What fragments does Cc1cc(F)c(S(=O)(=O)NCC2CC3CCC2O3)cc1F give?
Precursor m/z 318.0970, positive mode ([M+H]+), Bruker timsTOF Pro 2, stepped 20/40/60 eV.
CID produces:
[77.0388: 60 "C6H5+" | 79.0548: 7 "C6H7+" | 81.0698: 16 "C6H9+" | 91.0553: 63 | 93.0705: 88 | 101.0211: 24 | 107.0295: 16 "C7H4F+" | 108.0815: 20 | 111.0811: 22 "C7H11O+" | 115.0377: 9 | 127.0363: 100 "C7H5F2+" | 143.0322: 14 | 155.0428: 12 | 190.9971: 87 "C7H5F2O2S+" | 220.0246: 74 "C8H8F2NO2S+" | 300.0863: 37 "C14H16F2NO2S+"]
